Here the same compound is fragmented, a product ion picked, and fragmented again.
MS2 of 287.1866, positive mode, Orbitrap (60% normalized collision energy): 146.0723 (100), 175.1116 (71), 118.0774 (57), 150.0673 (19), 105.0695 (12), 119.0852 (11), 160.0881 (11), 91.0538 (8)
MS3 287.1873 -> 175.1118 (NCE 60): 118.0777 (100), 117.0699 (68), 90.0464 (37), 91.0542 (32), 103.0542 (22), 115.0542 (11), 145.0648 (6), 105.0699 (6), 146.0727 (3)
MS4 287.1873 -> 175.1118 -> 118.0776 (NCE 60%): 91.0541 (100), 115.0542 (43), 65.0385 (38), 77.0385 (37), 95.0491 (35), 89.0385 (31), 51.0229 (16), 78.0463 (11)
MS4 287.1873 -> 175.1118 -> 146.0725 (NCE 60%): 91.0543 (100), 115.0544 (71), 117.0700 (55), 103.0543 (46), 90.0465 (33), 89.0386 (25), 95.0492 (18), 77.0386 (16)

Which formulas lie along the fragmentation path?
C16H23N4O+ -(C4H8N4)-> C12H15O+ -(C3H5O)-> C9H10+
C16H23N4O+ -(C4H8N4)-> C12H15O+ -(C2H5)-> C10H10O+
{"adduct": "[M+H]+", "formula": "C16H22N4O", "name": "N-(4-ethyl-4H-1,2,4-triazol-3-yl)-4-(2-methylbutan-2-yl)benzamide", "smiles": "CCn1cnnc1NC(=O)c1ccc(C(C)(C)CC)cc1"}
